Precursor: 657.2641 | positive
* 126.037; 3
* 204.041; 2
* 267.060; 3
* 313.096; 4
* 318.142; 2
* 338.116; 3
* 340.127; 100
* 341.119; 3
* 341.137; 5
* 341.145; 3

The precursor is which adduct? [2M+Na]+. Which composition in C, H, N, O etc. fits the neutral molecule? C16H19N3O4. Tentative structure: CCOC(=O)c1cnn2ccc(NC(=O)C3CCCCO3)cc12. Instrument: Bruker timsTOF Pro 2. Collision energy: 60 eV. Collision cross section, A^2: 250.6.
